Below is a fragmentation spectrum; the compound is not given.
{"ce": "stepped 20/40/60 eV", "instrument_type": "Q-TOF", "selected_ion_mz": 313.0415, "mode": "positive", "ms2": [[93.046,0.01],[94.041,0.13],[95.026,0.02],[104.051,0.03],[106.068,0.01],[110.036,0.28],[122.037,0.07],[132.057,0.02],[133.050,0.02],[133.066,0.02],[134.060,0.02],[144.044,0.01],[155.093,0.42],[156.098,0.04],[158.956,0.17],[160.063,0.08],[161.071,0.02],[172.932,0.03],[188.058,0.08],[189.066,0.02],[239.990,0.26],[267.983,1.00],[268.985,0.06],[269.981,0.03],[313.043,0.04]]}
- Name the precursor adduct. [M+H]+
- Which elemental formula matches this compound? C10H13BrN6O
- What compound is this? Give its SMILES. CN(C)C(=O)c1cn[nH]c1NCc1[nH]ncc1Br
- Compound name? 5-{[(4-bromo-1H-pyrazol-5-yl)methyl]amino}-N,N-dimethyl-1H-pyrazole-4-carboxamide
